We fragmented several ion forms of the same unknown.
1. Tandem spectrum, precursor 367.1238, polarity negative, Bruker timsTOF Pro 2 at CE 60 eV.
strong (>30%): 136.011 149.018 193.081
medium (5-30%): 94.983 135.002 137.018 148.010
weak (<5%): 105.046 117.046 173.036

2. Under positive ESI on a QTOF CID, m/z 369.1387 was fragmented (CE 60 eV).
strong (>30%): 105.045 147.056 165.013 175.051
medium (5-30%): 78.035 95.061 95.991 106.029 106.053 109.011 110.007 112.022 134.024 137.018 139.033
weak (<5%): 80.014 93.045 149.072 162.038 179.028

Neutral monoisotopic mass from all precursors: 368.1311 from 367.1238 as [M-H]-, 368.1314 from 369.1387 as [M+H]+.
{"formula": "C19H20N4O2S", "fragments": "from the [M-H]- precursor, 193.081 C10H13N2S-; 149.018 C7H5N2S-; 137.018 C6H5N2S-; 136.011 C6H4N2S-; 135.002 C6H3N2S-", "smiles": "Cc1nc2cc(NC(=O)c3cc4c(C)nn(CC(C)C)c4s3)ccc2o1"}
